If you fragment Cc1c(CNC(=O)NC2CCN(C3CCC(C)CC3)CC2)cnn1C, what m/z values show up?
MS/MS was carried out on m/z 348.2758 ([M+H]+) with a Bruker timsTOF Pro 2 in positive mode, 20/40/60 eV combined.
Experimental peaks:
84.081 12 C5H10N+
97.077 29 C5H9N2+
97.102 4 C7H13+
101.108 3 C5H13N2+
109.077 70 C6H9N2+
127.087 10 C6H11N2O+
180.176 8 C12H22N+
197.202 5 C12H25N2+
223.181 12 C13H23N2O+
252.208 4 C14H26N3O+
348.277 100 C19H34N5O+
CCS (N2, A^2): 189.7
